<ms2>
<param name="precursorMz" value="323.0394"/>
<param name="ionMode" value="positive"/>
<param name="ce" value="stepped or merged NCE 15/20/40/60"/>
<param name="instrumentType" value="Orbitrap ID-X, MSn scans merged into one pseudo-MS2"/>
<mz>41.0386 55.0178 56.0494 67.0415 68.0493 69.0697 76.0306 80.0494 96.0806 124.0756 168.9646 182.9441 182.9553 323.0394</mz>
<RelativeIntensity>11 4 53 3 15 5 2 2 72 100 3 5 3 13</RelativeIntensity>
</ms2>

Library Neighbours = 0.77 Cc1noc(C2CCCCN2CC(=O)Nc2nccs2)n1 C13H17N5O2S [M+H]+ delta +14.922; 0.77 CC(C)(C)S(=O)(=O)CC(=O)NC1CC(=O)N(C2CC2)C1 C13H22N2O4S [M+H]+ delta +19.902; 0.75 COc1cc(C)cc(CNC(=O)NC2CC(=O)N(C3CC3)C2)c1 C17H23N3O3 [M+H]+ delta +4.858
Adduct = [M+H]+
Formula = C14H15BrN2O2
Fragments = 182.9441 C7H4BrO+; 124.0756 C7H10NO+; 96.0806 C6H10N+; 68.0493 C4H6N+; 56.0494 C3H6N+; 55.0178 C3H3O+; 41.0386 C3H5+
Smiles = O=C(NC1CC(=O)N(C2CC2)C1)c1ccc(Br)cc1
